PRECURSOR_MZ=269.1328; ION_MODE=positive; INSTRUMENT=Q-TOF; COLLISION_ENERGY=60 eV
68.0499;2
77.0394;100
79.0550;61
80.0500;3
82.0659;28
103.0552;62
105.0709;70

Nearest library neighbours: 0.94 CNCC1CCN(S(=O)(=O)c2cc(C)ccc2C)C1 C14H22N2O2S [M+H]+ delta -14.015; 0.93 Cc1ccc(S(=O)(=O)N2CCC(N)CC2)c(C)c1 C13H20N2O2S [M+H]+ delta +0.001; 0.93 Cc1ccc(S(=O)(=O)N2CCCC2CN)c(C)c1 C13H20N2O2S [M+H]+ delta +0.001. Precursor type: [M+H]+. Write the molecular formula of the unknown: C13H20N2O2S. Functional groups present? primary amine; sulfonamide; benzene ring; pyrrolidine. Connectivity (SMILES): Cc1ccc(S(=O)(=O)N2CCC(CN)C2)cc1C.
